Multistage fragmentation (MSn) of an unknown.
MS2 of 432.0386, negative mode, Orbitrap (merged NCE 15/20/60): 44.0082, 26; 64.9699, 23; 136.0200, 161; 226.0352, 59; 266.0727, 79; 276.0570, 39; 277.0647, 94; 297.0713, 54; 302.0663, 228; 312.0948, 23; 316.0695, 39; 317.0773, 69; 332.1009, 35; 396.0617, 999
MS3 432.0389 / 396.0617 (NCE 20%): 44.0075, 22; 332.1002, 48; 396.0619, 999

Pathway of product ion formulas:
C17H14ClF3N3O3S-, minus ClH gives C17H13F3N3O3S-
{"adduct": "[M+Cl]-", "formula": "C17H14F3N3O3S", "class": "Azoles / Pyrazoles", "smiles": "COc1ccc(-c2cc(C(F)F)nn2-c2ccc(S(N)(=O)=O)cc2)cc1F", "name": "Deracoxib"}
